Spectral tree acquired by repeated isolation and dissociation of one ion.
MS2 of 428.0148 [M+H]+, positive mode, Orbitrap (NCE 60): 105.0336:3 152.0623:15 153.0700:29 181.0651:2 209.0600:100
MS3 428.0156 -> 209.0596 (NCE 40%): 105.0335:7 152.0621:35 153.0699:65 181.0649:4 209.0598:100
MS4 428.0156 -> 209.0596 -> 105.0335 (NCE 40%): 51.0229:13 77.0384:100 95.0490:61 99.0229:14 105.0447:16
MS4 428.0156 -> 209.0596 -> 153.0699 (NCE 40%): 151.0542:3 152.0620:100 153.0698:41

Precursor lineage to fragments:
C20H15INO2+ -(C6H6IN)-> C14H9O2+ -(C7H4O)-> C7H5O+
C20H15INO2+ -(C6H6IN)-> C14H9O2+ -(C2O2)-> C12H9+
Question: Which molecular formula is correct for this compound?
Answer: C20H14INO2
Question: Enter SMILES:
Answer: c12ccccc1C(=O)N(c1ccc(I)cc1)C2(O)c1ccccc1
